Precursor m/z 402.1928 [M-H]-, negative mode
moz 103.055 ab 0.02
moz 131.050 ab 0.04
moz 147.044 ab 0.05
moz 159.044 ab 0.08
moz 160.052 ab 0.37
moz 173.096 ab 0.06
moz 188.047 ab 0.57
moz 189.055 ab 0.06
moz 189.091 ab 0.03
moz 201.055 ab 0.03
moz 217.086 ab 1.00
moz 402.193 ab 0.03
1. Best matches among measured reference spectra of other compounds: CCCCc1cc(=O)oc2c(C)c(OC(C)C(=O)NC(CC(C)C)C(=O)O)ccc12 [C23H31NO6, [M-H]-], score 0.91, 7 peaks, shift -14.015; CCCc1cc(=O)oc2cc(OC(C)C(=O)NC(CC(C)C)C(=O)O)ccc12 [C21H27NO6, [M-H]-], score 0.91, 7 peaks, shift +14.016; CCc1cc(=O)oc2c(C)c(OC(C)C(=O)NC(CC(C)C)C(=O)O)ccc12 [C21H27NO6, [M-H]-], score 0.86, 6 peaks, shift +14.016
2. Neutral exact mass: 403.1995
3. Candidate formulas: C22H29NO6 (+1.5 ppm), C14H32F2N5O2PS (+4.6 ppm), C23H30FNO2S (+4.8 ppm); 43 CHNOPSFCl formulas within 5 ppm
4. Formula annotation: C22H29NO6
5. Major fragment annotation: 217.086 C13H13O3-; 188.047 C11H8O3-; 160.052 C10H8O2-
6. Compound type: Organic acids and derivatives / Carboxylic acids and derivatives
7. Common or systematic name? EiM07-16925
8. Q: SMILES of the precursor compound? CCCc1cc(=O)oc2c(C)c(OC(C)C(=O)NC(C(=O)O)C(C)CC)ccc12
9. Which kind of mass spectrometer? Orbitrap ID-X, MSn scans merged into one pseudo-MS2
10. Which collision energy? merged NCE 20/30/40/60
